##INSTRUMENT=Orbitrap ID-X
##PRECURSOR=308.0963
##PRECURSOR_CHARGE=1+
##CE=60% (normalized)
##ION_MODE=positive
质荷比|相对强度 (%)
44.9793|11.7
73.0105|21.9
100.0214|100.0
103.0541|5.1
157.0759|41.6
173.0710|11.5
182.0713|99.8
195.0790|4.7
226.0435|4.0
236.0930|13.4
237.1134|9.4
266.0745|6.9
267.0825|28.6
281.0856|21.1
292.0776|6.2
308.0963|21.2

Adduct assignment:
[M+H]+
Identify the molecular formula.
C16H13N5S
Which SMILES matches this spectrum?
Cc1csc(-c2c(N)nn3c(-c4ccccc4)ccnc23)n1
